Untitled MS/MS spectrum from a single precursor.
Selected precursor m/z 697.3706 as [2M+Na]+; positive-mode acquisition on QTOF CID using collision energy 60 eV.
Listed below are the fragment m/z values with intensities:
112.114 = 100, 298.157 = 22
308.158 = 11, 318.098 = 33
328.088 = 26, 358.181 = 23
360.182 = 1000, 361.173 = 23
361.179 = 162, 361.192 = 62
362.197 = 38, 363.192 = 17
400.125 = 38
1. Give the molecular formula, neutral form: C19H23N5O
2. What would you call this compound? 1,2-dimethyl-5-[3-(5-methyl-1H-pyrazol-3-yl)piperidine-1-carbonyl]-1H-1,3-benzodiazole
3. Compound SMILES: Cc1cc(C2CCCN(C(=O)c3ccc4c(c3)nc(C)n4C)C2)n[nH]1
